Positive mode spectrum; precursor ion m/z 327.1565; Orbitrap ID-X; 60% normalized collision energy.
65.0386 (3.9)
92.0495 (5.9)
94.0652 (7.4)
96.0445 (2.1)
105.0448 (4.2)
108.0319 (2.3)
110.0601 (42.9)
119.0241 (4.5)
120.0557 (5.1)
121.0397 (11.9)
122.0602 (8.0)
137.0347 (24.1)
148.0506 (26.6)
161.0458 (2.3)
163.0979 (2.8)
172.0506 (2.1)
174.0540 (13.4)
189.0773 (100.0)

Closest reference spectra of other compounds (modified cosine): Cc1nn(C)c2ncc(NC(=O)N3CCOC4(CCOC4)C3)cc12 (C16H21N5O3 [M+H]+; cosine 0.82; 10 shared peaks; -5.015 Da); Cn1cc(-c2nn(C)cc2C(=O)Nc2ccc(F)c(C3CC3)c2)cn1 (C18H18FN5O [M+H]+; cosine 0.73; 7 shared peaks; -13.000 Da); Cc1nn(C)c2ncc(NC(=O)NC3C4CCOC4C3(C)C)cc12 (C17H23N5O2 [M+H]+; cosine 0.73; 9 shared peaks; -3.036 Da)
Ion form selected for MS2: [M+H]+
Which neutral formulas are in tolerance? C16H18N6O2 (+0.3 ppm), C8H20ClFN10O (-0.6 ppm), C14H27ClO6 (-1.2 ppm), C13H27FN2O2S2 (-1.8 ppm), C15H22F4O3 (-3.9 ppm); 24 CHNOPSFCl formulas within 5 ppm
Determine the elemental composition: C16H18N6O2
Interpreted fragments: 189.0773 C9H9N4O+, 148.0506 C7H6N3O+, 122.0602 C7H8NO+, 121.0397 C6H5N2O+, 110.0601 C6H8NO+
Hydrogen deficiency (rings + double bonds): 11
What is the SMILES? COc1ncccc1CNC(=O)Nc1cnc2c(c1)c(C)nn2C
